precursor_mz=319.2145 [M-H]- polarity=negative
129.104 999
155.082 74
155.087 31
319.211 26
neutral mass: 320.2212
formula: C17H28N4O2
groups: amide; tertiary amine; urea; benzene ring
smiles: CC(C)C(=O)NCCNC(=O)NC(CN(C)C)c1ccccc1
instrument: Bruker timsTOF Pro 2
collision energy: 20 eV
ccs: 182.2
